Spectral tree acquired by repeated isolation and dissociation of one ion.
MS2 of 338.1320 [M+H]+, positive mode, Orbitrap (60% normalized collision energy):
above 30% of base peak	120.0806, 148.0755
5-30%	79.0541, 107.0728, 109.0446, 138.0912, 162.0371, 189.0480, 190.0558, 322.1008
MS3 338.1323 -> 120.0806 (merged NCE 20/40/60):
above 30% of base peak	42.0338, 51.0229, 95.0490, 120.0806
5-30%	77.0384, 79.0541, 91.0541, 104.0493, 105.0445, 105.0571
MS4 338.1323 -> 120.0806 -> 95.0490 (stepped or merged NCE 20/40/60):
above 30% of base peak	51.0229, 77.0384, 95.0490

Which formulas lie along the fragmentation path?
C19H20N3OS+ -(C11H10N2OS)-> C8H10N+
Formula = C19H19N3OS
Smiles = CN(C)c1cccc(C(=O)NCc2ccnc(-c3ccsc3)c2)c1
